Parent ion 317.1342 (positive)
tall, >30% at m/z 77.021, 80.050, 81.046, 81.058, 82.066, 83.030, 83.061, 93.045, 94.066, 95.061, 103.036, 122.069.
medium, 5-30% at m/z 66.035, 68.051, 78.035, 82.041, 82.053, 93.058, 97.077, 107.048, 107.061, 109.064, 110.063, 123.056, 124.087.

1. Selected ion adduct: [M+H]+
2. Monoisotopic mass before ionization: 316.1259
3. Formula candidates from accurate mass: C11H22F2N2O4S (+0.3 ppm), C12H15F3N6O (+3.1 ppm), C14H16N6O3 (-4.6 ppm), C9H19F3N6OS (-7.6 ppm); 52 CHNOPSFCl formulas within 10 ppm
4. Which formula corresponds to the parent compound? C12H15F3N6O
5. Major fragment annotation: 93.045 C5H5N2+, 83.061 C4H7N2+, 77.021 C3H3F2+
6. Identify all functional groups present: amide; trifluoromethyl
7. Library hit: N-(1-cyclopropyl-2,2,2-trifluoroethyl)-4,5-dimethyl-4H,7H-[1,2,3,4]tetrazolo[1,5-a]pyrimidine-6-carboxamide
8. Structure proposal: CC1=C(C(=O)NC(C2CC2)C(F)(F)F)Cn2nnnc2N1C
9. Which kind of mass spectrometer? Bruker timsTOF Pro 2
10. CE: 60 eV
11. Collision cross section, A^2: 172.3
